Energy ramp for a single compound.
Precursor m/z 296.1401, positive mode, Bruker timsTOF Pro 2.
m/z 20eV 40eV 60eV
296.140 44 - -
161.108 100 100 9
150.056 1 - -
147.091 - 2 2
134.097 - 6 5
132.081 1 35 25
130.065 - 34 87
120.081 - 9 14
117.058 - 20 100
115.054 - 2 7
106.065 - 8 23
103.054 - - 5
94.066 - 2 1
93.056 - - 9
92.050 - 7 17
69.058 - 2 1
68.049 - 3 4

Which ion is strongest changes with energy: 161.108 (C10H13N2+) at the low end, 117.058 (C8H7N+) at the high end.
State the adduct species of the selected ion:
[M+H]+
What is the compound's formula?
C17H17N3O2
Best-matching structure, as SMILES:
c1cncc(C2CCN(Cc3cc(-c4ccco4)on3)C2)c1
